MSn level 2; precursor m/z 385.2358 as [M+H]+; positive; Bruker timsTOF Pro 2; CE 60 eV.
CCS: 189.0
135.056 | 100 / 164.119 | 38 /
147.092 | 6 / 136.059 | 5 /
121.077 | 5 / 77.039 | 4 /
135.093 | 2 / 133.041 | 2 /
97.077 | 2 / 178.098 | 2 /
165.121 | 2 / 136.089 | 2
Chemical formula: C20H28N6O2
Give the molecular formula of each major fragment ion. 164.119 C9H14N3+; 147.092 C9H11N2+; 135.056 C7H7N2O+; 121.077 C7H9N2+
Assigned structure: O=C(c1n[nH]c2c1CCC2)N1CCCC(c2[nH]ncc2CN2CCOCC2)C1
